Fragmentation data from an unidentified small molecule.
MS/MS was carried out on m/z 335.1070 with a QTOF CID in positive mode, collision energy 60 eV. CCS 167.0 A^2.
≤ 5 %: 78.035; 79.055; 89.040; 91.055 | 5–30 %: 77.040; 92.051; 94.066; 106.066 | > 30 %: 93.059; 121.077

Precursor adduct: [M+H]+
Write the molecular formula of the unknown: C16H18N2O4S
Proposed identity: methyl 2-methyl-3-{[(6-methylpyridin-3-yl)methyl]sulfamoyl}benzoate
Give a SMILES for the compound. COC(=O)c1cccc(S(=O)(=O)NCc2ccc(C)nc2)c1C
